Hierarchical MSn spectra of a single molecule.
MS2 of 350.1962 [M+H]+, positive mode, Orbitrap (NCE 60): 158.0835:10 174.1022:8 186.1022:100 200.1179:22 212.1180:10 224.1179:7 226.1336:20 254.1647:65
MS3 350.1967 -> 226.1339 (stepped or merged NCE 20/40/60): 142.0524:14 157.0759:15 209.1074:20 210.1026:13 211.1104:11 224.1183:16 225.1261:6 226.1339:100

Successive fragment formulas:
C20H24N5O+ -(C6H8N2O)-> C14H16N3+
1. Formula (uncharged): C20H23N5O
2. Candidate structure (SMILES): C1CN(c2ccc3c(C)cc(C)nc3n2)CCC1COc1cnccn1
